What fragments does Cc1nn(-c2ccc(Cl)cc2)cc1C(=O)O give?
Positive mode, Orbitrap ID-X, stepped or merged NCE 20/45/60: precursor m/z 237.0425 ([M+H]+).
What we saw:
mz,intensity,formula
42.0338,90,
117.0572,194,
125.0152,84,C7H6Cl+
129.0101,50,
130.0651,46,
131.0729,55,
132.0682,36,
139.0057,58,
150.0105,47,
152.0261,53,
158.0838,38,C10H10N2+
178.0056,54,
193.0525,146,C10H10ClN2+
219.0319,79,C11H8ClN2O+
237.0421,999,C11H10ClN2O2+
